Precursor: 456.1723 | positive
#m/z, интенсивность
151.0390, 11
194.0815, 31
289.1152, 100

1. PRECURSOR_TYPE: [M]+
2. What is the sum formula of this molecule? C28H27NO3P+
3. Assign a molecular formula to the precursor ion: C28H27NO3P+
4. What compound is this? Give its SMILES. COc1cc(C(=O)NCC[P+](c2ccccc2)(c2ccccc2)c2ccccc2)ccc1O
5. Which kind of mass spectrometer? Orbitrap ID-X
6. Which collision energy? NCE 45%
